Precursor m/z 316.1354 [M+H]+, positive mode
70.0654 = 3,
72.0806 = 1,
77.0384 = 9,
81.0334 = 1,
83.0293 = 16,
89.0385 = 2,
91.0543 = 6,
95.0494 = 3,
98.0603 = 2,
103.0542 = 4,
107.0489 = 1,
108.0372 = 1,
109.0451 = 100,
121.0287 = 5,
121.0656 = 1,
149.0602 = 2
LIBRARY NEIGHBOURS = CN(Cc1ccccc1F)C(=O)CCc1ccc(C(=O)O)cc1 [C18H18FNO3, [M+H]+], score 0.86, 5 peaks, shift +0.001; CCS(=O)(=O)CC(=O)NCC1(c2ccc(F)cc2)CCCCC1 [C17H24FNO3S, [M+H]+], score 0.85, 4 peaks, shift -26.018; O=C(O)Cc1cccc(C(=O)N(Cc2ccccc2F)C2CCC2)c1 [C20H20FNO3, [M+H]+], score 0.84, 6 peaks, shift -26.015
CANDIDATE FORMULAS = C18H18FNO3 (+3.3 ppm), C9H23FN5O2PS (-4.1 ppm), C13H19ClFN5O (+6.1 ppm); 41 CHNOPSFCl formulas within 10 ppm
FORMULA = C18H18FNO3
FRAGMENTS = 121.0287 C7H5O2+; 109.0451 C7H6F+; 103.0542 C8H7+; 95.0494 C6H7O+; 91.0543 C7H7+; 77.0384 C6H5+; 70.0654 C4H8N+
SMILES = CN(CC1COc2ccccc2O1)C(=O)Cc1cccc(F)c1
INSTRUMENT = Bruker timsTOF Pro 2
COLLISION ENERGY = 60 eV
CCS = 167.4
